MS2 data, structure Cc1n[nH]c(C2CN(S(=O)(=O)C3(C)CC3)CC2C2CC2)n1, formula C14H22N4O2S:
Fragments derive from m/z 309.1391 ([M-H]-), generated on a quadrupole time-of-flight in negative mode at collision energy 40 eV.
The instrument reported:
95.0483|23 119.0170|15 [C4H7O2S-] 121.0660|6 132.0561|4 [C7H6N3-]
146.0725|19 [C8H8N3-] 148.0879|77 [C8H10N3-] 160.0878|18 [C9H10N3-] 162.1041|100 [C9H12N3-]
191.1302|53 [C10H15N4-] 309.1387|15 [C14H21N4O2S-]
